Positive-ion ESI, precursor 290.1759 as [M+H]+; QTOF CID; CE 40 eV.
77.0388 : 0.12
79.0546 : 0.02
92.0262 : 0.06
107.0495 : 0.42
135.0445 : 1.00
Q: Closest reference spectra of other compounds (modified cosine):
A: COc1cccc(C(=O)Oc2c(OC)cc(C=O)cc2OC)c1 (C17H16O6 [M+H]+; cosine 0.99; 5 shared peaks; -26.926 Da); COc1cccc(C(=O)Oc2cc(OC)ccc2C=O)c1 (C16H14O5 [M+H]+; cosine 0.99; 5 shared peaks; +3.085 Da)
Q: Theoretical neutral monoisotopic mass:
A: 289.1678
Q: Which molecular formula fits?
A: C17H23NO3
Q: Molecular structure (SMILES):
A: COc1cccc(C(=O)N2CCC(C3CCOC3)CC2)c1
Q: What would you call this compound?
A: 1-(3-methoxybenzoyl)-4-(oxolan-3-yl)piperidine
